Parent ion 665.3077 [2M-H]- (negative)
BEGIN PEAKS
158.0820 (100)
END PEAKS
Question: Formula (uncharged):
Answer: C18H23NO5
Question: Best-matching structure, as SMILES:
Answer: C1(N(CC(=O)O)C(=O)Cc2ccc3c(c2)CCCO3)CCOCC1
Question: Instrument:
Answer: Bruker timsTOF Pro 2
Question: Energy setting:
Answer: 60 eV
Question: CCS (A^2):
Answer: 249.5
